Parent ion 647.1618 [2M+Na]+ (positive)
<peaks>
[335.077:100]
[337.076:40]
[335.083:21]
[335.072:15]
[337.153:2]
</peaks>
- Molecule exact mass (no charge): 312.0877
- Identify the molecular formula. C14H17ClN2O4
- Instrument: Bruker timsTOF Pro 2
- Energy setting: 20 eV
